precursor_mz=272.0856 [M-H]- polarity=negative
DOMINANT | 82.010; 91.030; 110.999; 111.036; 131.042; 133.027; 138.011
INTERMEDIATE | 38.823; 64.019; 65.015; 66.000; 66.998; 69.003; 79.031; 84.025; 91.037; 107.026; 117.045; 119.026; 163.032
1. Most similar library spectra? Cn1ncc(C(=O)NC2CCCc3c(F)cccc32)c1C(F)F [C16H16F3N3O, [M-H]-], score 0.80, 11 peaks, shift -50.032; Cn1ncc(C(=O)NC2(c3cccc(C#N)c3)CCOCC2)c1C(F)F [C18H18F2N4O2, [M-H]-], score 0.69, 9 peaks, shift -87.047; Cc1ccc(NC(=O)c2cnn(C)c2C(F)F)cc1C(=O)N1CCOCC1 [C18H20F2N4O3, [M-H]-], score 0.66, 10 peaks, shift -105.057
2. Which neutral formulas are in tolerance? C11H13F2N3O3 (+1.4 ppm), C15H16NO2P (+3.7 ppm), C10H18ClF2NO3 (-5.3 ppm); 26 CHNOPSFCl formulas within 10 ppm
3. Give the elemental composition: C11H13F2N3O3
4. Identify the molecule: 1-({[5-(difluoromethyl)-1-methyl-1H-pyrazol-4-yl]formamido}methyl)cyclopropane-1-carboxylic acid
5. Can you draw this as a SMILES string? Cn1ncc(C(=O)NCC2(C(=O)O)CC2)c1C(F)F
6. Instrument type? Bruker timsTOF Pro 2
7. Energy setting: 60 eV
8. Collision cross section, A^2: 161.1
